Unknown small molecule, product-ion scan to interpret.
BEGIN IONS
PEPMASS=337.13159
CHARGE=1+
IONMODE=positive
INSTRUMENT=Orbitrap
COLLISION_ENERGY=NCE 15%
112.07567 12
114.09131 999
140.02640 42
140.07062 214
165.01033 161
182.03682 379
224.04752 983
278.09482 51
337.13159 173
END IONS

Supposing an [M+H]+ ion, M works out to 337.13159 - 1.0073 = 336.1243 Da.
Of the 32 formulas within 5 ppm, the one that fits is C17H21ClN2O3 (+0.7 ppm, RDBE 8).
With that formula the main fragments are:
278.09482 C15H17ClNO2+, loss of C2H5NO
224.04752 C11H11ClNO2+, loss of C6H11NO
182.03682 C9H9ClNO+, loss of C8H13NO2
165.01033 C9H6ClO+, loss of C8H16N2O2
140.07062 C7H10NO2+, loss of C10H12ClNO
140.02640 C7H7ClN+, loss of C10H15NO3
114.09131 C6H12NO+, loss of C11H10ClNO2
Fragment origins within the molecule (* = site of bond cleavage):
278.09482 *C(CC(=O)N1CCOCC12CC2)c1ccc(Cl)cc1
224.04752 *C(=O)CC(NC(C)=O)c1ccc(Cl)cc1
182.03682 *C(NC(C)=O)c1ccc(Cl)cc1
165.01033 *C(=O)CC(*)c1ccc(Cl)cc1
Record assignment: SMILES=CC(=O)NC(CC(=O)N1CCOCC12CC2)c1ccc(Cl)cc1; formula=C17H21ClN2O3
Because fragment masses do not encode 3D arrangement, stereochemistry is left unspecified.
